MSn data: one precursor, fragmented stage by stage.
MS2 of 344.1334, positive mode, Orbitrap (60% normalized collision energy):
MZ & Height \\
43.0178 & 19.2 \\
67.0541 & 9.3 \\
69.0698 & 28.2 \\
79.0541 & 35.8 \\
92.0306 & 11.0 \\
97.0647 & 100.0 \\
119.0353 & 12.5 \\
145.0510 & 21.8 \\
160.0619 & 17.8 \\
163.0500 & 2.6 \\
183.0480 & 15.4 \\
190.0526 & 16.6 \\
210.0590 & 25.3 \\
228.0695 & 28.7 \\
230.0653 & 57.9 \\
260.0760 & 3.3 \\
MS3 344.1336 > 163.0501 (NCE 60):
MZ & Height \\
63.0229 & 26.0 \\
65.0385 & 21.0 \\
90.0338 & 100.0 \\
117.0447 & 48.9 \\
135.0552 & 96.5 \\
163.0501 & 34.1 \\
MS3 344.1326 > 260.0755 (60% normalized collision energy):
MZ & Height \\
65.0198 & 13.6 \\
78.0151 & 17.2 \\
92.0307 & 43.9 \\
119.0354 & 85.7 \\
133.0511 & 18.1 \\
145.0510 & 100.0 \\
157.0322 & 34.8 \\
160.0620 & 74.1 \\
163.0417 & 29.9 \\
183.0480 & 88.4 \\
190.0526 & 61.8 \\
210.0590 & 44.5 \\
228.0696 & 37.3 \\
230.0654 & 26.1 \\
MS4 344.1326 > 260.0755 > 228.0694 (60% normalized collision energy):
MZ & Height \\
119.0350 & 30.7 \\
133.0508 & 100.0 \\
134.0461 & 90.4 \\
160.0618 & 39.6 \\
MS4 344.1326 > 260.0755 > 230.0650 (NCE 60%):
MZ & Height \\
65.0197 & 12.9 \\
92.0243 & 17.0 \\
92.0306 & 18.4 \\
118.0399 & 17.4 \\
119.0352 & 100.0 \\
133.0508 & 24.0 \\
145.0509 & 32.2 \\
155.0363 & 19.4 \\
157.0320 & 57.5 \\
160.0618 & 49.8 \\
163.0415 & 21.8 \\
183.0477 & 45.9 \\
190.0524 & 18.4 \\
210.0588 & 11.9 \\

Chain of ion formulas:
C14H17F3N5O2+ -(C5H8O)-> C9H9F3N5O+ -(CHF)-> C8H8F2N5O+
C14H17F3N5O2+ -(C5H8O)-> C9H9F3N5O+ -(CH2O)-> C8H7F3N5+
Adduct	[M+H]+
Formula	C14H16F3N5O2
Smiles	FC(F)(F)c1nc(N2CCOC3(CCCOC3)C2)c2[nH]cnc2n1
